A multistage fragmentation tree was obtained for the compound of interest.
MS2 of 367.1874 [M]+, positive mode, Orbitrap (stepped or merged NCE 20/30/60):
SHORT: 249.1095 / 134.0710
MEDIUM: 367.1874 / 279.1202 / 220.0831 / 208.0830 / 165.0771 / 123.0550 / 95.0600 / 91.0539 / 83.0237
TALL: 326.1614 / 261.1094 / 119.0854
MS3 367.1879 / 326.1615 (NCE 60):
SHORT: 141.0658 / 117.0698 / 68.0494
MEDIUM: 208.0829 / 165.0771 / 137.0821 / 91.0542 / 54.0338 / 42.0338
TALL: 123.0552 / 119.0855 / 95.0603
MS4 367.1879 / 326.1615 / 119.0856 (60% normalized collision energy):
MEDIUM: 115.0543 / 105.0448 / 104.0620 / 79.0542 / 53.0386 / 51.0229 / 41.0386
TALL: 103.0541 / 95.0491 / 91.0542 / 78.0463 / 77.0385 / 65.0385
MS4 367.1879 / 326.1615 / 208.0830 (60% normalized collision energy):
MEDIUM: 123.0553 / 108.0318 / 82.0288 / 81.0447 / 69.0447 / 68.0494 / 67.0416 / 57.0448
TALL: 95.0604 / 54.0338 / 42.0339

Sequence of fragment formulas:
C19H23N6O2+, minus C2H3N gives C17H20N5O2+, minus C8H9N5O2 gives C9H11+
C19H23N6O2+, minus C2H3N gives C17H20N5O2+, minus C9H10 gives C8H10N5O2+
{"formula": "C19H23N6O2+", "smiles": "CC1=NNC2=[N+](C1C)C1C(=O)N(Cc3cc(C)ccc3C)C(=O)N(C)C1=N2"}
